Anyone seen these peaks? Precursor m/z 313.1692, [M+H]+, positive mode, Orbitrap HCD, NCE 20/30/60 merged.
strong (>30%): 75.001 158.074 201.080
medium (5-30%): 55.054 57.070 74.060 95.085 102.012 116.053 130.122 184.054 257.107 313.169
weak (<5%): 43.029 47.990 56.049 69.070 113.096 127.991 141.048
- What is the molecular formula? C14H24N4O2S
- Rings/DBs: 5
- Groups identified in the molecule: urea
- Canonical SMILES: CC1(C)CC(NC(=O)Nc2nnc(C(C)(C)C)s2)CCO1
